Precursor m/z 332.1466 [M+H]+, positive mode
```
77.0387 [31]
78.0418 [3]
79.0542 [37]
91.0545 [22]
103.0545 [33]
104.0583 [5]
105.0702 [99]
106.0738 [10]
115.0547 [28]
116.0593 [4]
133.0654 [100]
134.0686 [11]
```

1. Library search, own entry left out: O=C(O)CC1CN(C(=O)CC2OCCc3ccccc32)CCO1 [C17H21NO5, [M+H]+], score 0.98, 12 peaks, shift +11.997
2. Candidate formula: C19H19F2NO2
3. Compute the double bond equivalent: 10
4. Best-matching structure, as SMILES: CC(F)(F)c1cccc(NC(=O)CC2OCCc3ccccc32)c1
5. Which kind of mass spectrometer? Bruker timsTOF Pro 2
6. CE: 60 eV
7. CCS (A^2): 176.8
